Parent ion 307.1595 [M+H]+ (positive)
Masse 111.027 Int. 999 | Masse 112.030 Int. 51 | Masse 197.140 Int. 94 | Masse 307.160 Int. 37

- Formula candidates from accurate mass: C15H22N4OS (+2.6 ppm), C14H27ClN2OS (-3.4 ppm), C17H20F2N2O (-7.0 ppm), C19H24ClF (-9.3 ppm), C12H18N8O2 (-10.0 ppm); 27 CHNOPSFCl formulas within 10 ppm
- What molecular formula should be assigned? C15H22N4OS
- Interpreted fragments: 197.140 C9H17N4O+, 111.027 C6H7S+
- Please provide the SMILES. Cc1ccc(CN2CCC(c3nc(N(C)C)no3)CC2)s1
- MS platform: Bruker timsTOF Pro 2
- Collision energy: 20 eV
- CCS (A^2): 171.4
